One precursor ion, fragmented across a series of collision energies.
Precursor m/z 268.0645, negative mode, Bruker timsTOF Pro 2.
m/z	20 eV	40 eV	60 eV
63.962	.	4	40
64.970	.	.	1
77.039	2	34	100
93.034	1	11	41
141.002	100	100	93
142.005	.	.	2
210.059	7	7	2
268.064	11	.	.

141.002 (C6H5O2S-) rules the low-energy spectrum, and 77.039 (C6H5-) rules the high-energy one.
Adduct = [M-H]-
Formula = C12H15NO4S
Smiles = O=C(O)CN(CC1CC1)S(=O)(=O)c1ccccc1
